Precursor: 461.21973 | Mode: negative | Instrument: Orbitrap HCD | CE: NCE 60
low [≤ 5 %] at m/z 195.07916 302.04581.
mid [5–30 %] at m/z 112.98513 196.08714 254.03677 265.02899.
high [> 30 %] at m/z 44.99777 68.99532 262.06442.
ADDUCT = [M+HCOO]-
FORMULA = C24H32O6
GROUPS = ketone, alcohol, steroid-type tetracycle
SMILES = CC1(C)OC2CC3C4CCC5=CC(=O)C=CC5(C)C4C(O)CC3(C)C2(C(=O)CO)O1
NAME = Desonide
